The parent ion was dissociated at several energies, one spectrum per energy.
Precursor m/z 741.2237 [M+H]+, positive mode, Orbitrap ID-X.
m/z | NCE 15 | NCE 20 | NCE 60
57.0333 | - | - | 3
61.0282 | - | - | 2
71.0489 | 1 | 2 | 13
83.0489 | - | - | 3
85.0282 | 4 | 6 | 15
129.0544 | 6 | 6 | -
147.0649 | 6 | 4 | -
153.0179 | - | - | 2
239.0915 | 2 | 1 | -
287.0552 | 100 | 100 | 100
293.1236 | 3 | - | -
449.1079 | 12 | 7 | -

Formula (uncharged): C33H40O19. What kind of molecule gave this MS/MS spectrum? Phenylpropanoids and polyketides > Flavonoids > Flavonoid glycosides. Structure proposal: CC1OC(OCC2OC(Oc3c(-c4ccc(O)cc4)oc4cc(O)cc(O)c4c3=O)C(OC3OC(C)C(O)C(O)C3O)C(O)C2O)C(O)C(O)C1O. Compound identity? Clitorin. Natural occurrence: Lysimachia nummularia, Lysimachia fortunei, Lysimachia christinae and 11 more.
